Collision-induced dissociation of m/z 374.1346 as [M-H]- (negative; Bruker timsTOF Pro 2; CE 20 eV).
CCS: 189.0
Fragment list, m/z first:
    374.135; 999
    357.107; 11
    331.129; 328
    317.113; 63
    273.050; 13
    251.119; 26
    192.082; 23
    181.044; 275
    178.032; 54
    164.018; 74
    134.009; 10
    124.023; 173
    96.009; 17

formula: C19H22FN3O2S
name: 2-[(2-{2-[(4-fluorophenyl)(propan-2-yl)amino]acetamido}phenyl)sulfanyl]acetamide
smiles: CC(C)N(CC(=O)Nc1ccccc1SCC(N)=O)c1ccc(F)cc1
